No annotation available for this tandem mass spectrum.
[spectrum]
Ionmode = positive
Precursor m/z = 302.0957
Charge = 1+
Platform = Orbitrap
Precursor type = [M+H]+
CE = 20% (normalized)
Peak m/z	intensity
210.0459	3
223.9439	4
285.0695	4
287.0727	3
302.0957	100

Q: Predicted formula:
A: C15H15N3O2S
Q: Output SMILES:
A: N(Cc1ccccn1)c1nc2c(OC)ccc(OC)c2s1
